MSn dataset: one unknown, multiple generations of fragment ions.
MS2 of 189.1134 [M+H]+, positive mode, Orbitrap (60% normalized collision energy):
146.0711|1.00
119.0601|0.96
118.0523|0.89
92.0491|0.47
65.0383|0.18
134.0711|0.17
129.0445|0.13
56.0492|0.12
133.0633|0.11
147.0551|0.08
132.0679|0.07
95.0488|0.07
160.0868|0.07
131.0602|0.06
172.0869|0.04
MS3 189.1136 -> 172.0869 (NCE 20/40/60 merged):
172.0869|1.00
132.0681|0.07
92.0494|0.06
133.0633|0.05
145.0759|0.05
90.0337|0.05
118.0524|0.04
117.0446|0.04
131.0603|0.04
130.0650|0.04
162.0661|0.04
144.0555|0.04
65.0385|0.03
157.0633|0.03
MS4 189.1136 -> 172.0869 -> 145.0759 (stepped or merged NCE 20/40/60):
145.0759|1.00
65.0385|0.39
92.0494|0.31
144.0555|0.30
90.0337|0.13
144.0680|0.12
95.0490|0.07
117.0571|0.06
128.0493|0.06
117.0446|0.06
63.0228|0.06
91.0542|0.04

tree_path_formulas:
C10H13N4+ -(H3N)-> C10H10N3+ -(CHN)-> C9H9N2+
formula	C10H12N4
smiles	NC1CN(c2nc3ccccc3[nH]2)C1
